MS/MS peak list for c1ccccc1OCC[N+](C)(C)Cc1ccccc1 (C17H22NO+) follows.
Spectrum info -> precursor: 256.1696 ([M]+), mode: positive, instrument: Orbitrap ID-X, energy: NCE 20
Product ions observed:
72.0806;634  91.0541;461  164.1069;257  256.1692;1000
